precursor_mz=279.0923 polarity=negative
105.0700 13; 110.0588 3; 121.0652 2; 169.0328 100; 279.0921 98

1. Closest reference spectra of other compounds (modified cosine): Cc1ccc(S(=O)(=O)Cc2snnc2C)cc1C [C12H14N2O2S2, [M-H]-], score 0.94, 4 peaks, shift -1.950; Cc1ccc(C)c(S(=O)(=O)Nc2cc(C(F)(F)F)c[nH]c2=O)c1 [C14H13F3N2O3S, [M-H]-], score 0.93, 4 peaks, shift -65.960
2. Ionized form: [M-H]-
3. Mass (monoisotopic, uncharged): 280.0994
4. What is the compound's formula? C12H16N4O2S
5. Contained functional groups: sulfonamide; benzene ring
6. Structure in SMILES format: CCc1n[nH]c(NS(=O)(=O)c2cc(C)ccc2C)n1
7. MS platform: Bruker timsTOF Pro 2
8. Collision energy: stepped 20/40/60 eV
9. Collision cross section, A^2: 173.9
